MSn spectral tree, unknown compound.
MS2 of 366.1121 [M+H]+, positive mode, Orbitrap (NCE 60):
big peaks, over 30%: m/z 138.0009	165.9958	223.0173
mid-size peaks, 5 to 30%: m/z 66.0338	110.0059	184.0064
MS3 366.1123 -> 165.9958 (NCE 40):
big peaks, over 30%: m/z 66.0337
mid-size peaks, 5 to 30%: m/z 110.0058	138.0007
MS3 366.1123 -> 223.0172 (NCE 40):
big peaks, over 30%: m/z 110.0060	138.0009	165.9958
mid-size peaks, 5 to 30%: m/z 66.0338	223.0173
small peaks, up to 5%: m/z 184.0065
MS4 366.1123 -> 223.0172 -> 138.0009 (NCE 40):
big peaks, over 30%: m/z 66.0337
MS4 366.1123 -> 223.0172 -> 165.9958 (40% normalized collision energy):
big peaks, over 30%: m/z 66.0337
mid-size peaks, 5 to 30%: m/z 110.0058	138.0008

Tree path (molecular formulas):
C16H20N3O5S+ -(C9H16N2O3)-> C7H4NO2S+
C16H20N3O5S+ -(C7H13NO2)-> C9H7N2O3S+ -(C2H3NO)-> C7H4NO2S+
formula	C16H19N3O5S
smiles	C1CN(C(=O)c2cc3c(=O)n(C)c(=O)n(C)c3s2)CCC1C(=O)OC
